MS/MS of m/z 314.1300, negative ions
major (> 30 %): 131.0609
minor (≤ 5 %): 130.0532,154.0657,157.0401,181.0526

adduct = [M-H]-
candidate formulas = C20H17N3O (+0.4 ppm), C12H27ClNO4P (+2.1 ppm), C12H21N5O3S (+2.4 ppm); 19 CHNOPSFCl formulas within 5 ppm
formula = C20H17N3O
precursor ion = C20H16N3O-
smiles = O=C(CCc1ccc2ccccc2n1)Nc1cccc2cc[nH]c12
instrument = Orbitrap ID-X
collision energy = NCE 60
